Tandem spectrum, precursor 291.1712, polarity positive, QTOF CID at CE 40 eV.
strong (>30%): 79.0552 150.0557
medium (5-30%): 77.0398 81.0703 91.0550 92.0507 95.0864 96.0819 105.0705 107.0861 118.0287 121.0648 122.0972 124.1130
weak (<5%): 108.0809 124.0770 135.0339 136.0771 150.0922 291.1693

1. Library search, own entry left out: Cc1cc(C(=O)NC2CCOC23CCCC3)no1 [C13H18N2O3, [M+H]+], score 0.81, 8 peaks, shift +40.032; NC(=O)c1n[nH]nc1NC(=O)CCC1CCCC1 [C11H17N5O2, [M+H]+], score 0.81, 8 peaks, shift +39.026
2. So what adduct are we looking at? [M+H]+
3. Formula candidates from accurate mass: C16H22N2O3 (+3.0 ppm), C14H19FN6 (-5.5 ppm), C11H22F4N2O2 (+7.5 ppm), C13H26N2O3S (-8.6 ppm), C16H25ClF2 (+9.1 ppm); 15 CHNOPSFCl formulas within 10 ppm
4. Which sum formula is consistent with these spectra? C16H22N2O3
5. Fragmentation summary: 150.0557 C8H8NO2+, 124.1130 C8H14N+, 107.0861 C8H11+, 105.0705 C8H9+, 95.0864 C7H11+, 91.0550 C7H7+, 79.0552 C6H7+, 77.0398 C6H5+
6. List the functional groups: amide, alcohol, methoxy, pyridine, piperidine
7. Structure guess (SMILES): COc1ccc(CC(=O)N2CCC(O)CC23CCC3)nc1
